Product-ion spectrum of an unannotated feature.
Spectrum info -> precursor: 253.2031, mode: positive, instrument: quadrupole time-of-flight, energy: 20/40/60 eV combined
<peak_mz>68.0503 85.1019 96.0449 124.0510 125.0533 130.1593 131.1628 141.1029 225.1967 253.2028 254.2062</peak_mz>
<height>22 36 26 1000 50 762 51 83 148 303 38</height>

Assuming [M+H]+, what neutral mass results? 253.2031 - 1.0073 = 252.1958 Da.
At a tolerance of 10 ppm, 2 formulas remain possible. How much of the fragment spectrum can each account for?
C10H25FN4O2 -1.3 ppm, 34%
C13H24N4O +3.2 ppm, 91%
Fragment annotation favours C13H24N4O, with a +3.2 ppm error and RDBE of 4.
How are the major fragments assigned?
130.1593 C8H20N+, loss of C5H5N3O
124.0510 C5H6N3O+, loss of C8H19N
85.1019 C6H13+, loss of C7H12N4O
The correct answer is N-ethyl-N-(2-ethylbutyl)-3-(1H-1,2,3-triazol-4-yl)propanamide, C13H24N4O, SMILES CCC(CC)CN(CC)C(=O)CCc1c[nH]nn1.
